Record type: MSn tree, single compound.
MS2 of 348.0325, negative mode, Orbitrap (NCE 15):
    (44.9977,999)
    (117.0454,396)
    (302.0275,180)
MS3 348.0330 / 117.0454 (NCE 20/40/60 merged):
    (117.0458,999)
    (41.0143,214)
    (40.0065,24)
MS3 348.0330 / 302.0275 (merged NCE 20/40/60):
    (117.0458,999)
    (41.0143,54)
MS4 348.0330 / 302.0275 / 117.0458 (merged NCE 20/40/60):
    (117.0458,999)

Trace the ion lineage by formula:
C14H11ClN5O2S-, minus CH2O2 gives C13H9ClN5S-
1. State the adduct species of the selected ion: [M+HCOO]-
2. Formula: C13H10ClN5S
3. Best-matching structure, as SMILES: Nc1ccc(Sc2nnnn2-c2ccccc2)c(Cl)c1
